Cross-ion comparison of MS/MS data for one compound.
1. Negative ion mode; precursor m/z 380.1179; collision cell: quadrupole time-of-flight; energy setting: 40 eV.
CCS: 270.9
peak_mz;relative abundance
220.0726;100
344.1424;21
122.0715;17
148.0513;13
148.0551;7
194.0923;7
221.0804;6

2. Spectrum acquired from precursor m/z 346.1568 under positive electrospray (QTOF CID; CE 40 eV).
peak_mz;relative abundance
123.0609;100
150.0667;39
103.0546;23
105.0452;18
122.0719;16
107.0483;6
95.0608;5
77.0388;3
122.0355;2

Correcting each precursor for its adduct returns 345.1485 from 380.1179 as [M+Cl]-, 345.1495 from 346.1568 as [M+H]+.
{"formula": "C18H20FN3O3", "fragments": "from the [M+H]+ precursor, 150.0667 C7H8N3O+, 123.0609 C8H8F+, 105.0452 C6H5N2+, 103.0546 C8H7+, 95.0608 C5H7N2+", "smiles": "CCOC(=O)c1[nH]nc(NC(=O)C(C)c2cccc(F)c2)c1C1CC1"}
